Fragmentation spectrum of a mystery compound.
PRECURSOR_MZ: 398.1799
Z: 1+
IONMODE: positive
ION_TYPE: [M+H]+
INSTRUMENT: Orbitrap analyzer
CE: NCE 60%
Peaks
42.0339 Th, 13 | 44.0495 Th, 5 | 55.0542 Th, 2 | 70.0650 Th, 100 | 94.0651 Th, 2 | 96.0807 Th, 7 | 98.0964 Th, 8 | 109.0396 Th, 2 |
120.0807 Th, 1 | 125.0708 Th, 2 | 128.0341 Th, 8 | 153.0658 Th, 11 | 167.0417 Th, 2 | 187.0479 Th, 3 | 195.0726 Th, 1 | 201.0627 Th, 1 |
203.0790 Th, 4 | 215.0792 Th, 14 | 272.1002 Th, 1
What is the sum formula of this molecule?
C18H22F3N5O2
Q: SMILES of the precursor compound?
Cc1cnc(C(=O)N2CCn3c(C(F)(F)F)nc(C4CCN(C)CC4)c3C2)o1
